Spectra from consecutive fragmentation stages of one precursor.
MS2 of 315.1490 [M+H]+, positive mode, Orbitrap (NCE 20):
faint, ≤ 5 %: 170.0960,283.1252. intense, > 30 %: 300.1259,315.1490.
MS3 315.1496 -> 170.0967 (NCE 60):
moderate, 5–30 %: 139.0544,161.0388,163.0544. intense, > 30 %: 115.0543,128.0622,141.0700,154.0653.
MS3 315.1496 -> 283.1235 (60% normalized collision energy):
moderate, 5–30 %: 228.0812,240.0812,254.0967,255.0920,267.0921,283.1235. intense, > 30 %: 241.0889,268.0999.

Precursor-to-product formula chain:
C21H19N2O+ -(C9H7NO)-> C12H12N+
C21H19N2O+ -(CH4O)-> C20H15N2+
Predicted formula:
C21H18N2O
What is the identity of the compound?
MAZ51
What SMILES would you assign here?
CN(C)c1ccc(C=C2C(=O)Nc3ccccc32)c2ccccc12
